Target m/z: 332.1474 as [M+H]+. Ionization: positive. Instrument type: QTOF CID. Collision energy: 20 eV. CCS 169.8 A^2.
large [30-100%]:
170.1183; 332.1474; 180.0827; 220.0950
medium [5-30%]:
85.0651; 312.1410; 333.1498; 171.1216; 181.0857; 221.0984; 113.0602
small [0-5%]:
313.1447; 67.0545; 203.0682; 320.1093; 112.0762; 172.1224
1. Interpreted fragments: 312.1410 C16H20F2NO3+, 220.0950 C10H13F3NO+, 170.1183 C9H16NO2+, 113.0602 C6H9O2+, 85.0651 C5H9O+
2. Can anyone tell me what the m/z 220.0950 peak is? C10H13F3NO+
3. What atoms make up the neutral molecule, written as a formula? C16H20F3NO3
4. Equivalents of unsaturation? 6
5. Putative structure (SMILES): c1cccc(OCC(C)NC(=O)C2CCOCC2)c1C(F)(F)F
